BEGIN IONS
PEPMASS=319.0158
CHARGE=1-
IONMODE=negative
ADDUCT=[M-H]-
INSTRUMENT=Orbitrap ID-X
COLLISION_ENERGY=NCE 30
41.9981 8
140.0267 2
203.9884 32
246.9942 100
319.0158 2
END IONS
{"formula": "C11H13ClN2O5S", "fragments": "246.9942 C8H8ClN2O3S-, 203.9884 C7H7ClNO2S-, 41.9981 CNO-", "smiles": "CN(CCC(=O)O)S(=O)(=O)c1cc(Cl)cc(C(N)=O)c1"}
